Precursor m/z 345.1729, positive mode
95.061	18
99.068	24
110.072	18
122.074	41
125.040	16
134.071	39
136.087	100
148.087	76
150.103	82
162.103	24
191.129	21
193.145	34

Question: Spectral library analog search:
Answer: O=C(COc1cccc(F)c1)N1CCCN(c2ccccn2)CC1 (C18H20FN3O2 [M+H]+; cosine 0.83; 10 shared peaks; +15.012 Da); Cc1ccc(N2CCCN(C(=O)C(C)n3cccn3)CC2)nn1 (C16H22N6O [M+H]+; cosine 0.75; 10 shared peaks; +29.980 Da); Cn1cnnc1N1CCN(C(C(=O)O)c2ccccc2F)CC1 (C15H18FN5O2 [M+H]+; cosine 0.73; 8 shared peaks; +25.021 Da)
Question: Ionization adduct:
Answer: [M+H]+
Question: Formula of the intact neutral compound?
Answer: C18H21FN4O2
Question: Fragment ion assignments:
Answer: 193.145 C10H17N4+, 191.129 C10H15N4+, 162.103 C9H12N3+, 150.103 C8H12N3+, 148.087 C8H10N3+, 136.087 C7H10N3+, 134.071 C7H8N3+, 110.072 C5H8N3+
Question: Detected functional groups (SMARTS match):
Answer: amide, benzene ring, aryl fluoride
Question: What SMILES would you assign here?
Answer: Cc1ccc(N2CCCN(C(=O)COc3ccccc3F)CC2)nn1
Question: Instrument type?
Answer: Bruker timsTOF Pro 2
Question: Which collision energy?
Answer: 40 eV
Question: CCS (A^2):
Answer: 171.5
